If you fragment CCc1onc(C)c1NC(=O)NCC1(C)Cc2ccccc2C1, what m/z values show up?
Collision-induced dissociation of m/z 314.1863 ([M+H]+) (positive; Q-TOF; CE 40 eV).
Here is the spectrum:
82.0663,"4" C5H8N+
86.0613,"100" C4H8NO+
91.0552,"16" C7H7+
100.0766,"15" C5H10NO+
105.0709,"12" C8H9+
110.0609,"34" C6H8NO+
115.0551,"6" C9H7+
117.0707,"41" C9H9+
127.0541,"3" C10H7+
127.0871,"6" C6H11N2O+
128.0631,"14" C10H8+
130.0782,"16" C10H10+
143.0863,"55" C11H11+
145.1021,"80" C11H13+
Collision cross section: 174.0
